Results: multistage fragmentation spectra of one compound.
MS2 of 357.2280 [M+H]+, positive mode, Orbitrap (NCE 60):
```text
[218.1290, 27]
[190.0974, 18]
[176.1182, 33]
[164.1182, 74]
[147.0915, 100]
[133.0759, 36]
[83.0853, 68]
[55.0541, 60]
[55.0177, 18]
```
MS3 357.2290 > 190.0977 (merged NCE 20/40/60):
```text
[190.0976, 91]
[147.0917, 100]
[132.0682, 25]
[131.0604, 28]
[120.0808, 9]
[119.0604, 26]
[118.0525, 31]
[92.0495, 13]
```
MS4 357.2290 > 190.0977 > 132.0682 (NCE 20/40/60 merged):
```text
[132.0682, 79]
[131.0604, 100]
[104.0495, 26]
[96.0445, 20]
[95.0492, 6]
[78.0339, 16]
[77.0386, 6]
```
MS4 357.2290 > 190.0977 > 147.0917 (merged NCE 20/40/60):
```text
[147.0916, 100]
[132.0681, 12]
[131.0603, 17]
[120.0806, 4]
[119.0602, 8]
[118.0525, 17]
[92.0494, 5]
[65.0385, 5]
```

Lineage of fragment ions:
C20H29N4O2+ -(C10H17NO)-> C10H12N3O+ -(C2H4NO)-> C8H8N2+
C20H29N4O2+ -(C10H17NO)-> C10H12N3O+ -(CHNO)-> C9H11N2+
- What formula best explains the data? C20H28N4O2
- Translate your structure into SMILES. O=C(C1CN(C(=O)C2CCCCC2)C1)N1CCC(c2ccncn2)CC1
